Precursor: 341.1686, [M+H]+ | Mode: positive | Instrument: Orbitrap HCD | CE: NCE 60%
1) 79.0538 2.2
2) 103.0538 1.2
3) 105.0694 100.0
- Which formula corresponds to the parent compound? C20H24N2OS
- Can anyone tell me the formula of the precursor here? C20H25N2OS+
- Main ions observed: 105.0694 C8H9+
- Suggested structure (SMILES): Cc1cccc(COc2ccc(C(=S)N3CCN(C)CC3)cc2)c1
